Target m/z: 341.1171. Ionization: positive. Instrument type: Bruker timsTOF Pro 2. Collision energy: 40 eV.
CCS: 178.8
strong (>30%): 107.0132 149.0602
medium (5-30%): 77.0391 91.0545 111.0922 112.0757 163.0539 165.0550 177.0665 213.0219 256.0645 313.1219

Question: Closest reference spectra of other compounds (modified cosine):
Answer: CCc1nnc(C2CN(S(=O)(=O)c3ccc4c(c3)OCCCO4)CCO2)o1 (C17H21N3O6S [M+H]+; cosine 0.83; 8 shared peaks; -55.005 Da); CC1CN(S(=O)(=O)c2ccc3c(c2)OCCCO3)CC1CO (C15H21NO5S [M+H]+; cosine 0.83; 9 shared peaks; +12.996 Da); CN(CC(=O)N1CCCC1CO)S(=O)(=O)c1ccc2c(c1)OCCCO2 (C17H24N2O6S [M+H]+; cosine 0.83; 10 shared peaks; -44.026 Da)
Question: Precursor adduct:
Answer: [M+H]+
Question: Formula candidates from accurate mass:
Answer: C15H20N2O5S (+1.6 ppm), C16H21FN2OS2 (+5.6 ppm), C10H18F2N6O3S (-9.1 ppm), C11H22ClN4O4P (+9.1 ppm); 83 CHNOPSFCl formulas within 10 ppm
Question: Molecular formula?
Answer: C15H20N2O5S
Question: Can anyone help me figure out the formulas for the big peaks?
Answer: 313.1219 C14H21N2O4S+; 256.0645 C11H14NO4S+; 213.0219 C9H9O4S+; 149.0602 C9H9O2+; 112.0757 C6H10NO+; 111.0922 C6H11N2+; 107.0132 C6H3O2+; 91.0545 C7H7+
Question: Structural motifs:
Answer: lactam, sulfonamide, benzene ring, piperazine
Question: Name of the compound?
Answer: 4-(3,4-dihydro-2H-1,5-benzodioxepine-7-sulfonyl)-3,3-dimethylpiperazin-2-one
Question: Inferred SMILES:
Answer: O=C1NCCN(S(=O)(=O)c2ccc3c(c2)OCCCO3)C1(C)C
